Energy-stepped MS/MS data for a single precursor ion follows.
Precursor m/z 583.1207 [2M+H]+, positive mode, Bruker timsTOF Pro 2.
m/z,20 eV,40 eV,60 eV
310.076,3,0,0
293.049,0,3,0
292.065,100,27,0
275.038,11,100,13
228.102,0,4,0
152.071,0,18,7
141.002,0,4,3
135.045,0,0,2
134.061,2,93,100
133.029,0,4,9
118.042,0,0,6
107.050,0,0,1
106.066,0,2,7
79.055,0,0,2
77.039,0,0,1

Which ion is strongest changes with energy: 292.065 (C14H14NO4S+) at the low end, 134.061 (C8H8NO+) at the high end.
{"fragments": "292.065 C14H14NO4S+; 275.038 C14H11O4S+; 134.061 C8H8NO+", "formula": "C14H13NO4S", "smiles": "NC(=O)c1cccc(CS(=O)(=O)c2ccc(O)cc2)c1"}
